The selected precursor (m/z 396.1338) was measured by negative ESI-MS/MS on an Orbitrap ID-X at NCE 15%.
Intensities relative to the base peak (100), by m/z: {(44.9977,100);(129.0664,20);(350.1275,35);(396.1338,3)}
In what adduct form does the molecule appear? [M+HCOO]-. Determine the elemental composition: C17H22ClN3O3. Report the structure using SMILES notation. NC(=O)C1CN(C(=O)NCC2(c3ccc(Cl)cc3)CCC2)CCO1.
